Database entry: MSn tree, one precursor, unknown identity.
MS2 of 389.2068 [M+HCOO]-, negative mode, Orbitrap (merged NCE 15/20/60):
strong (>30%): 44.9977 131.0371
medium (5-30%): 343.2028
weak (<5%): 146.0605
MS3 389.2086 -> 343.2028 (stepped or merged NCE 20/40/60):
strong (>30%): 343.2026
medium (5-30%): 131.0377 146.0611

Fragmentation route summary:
C21H29N2O5- -(CH2O2)-> C20H27N2O3-
Formula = C20H28N2O3
Smiles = OC(COc1ccc2cc[nH]c2c1)CN1CCC2(CCOCC2)CC1
